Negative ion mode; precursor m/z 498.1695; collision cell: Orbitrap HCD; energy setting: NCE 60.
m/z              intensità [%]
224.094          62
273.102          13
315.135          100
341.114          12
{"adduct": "[M+HCOO]-", "candidate_formulas": "C25H20FN7O (-0.1 ppm), C22H29F2N3OS2 (-1.6 ppm), C24H33ClFNS2 (-3.1 ppm), C17H32N3O7PS (+3.2 ppm); 108 CHNOPSFCl formulas within 5 ppm", "formula": "C25H20FN7O", "fragments": "341.114 C19H13N6O-, 315.135 C18H15N6-, 224.094 C12H10N5-", "smiles": "Cn1cc(-c2ccc3c(Nc4cccc(NC(=O)Nc5cccc(F)c5)c4)ncnc3c2)cn1", "name": "SP-96"}
